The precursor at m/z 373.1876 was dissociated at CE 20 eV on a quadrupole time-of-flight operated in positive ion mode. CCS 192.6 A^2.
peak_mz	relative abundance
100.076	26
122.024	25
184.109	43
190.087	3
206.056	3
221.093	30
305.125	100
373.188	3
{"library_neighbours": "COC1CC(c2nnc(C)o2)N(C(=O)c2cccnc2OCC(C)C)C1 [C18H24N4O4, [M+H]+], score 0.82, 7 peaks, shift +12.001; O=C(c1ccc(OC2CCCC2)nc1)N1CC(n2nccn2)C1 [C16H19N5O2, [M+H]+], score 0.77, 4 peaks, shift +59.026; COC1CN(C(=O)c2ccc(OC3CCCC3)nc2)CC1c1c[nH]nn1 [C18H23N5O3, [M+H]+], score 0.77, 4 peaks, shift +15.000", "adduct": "[M+H]+", "neutral_mass": "372.1798", "formula": "C19H24N4O4", "fragments": "305.125 C14H17N4O4+; 221.093 C11H13N2O3+; 184.109 C8H14N3O2+; 122.024 C6H4NO2+; 100.076 C5H10NO+", "smiles": "c1(C(=O)N2CC(OC)CC2c2nnc(C)o2)ccc(OC2CCCC2)nc1"}
